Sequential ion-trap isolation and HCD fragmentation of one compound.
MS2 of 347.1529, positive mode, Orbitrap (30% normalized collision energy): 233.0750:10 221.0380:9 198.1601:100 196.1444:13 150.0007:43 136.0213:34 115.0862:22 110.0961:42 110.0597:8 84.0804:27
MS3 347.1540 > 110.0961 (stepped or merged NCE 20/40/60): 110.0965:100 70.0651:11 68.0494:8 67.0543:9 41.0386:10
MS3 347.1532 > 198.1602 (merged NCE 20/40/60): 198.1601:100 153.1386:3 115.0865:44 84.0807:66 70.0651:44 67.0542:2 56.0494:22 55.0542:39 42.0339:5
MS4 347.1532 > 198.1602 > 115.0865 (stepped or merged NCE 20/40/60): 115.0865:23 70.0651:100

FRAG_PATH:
C17H23N4O2S+ -(C10H11N3O2S)-> C7H12N+
C17H23N4O2S+ -(C7H3NOS)-> C10H20N3O+ -(C5H9N)-> C5H11N2O+
{"adduct": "[M+H]+", "formula": "C17H22N4O2S", "smiles": "C(=O)(c1cc2ccsc2[nH]1)N1CCC(N2CCCC2C(N)=O)CC1"}
